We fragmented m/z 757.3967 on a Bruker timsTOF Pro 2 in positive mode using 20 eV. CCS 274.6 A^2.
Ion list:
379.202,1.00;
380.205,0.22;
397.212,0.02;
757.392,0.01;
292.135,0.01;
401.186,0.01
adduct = [2M+H]+
formula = C23H26N2O3
fragments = 379.202 C23H27N2O3+
smiles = Cc1c(NC(=O)C2(Cc3ccccc3)CC2)cccc1C(=O)N1CCOCC1
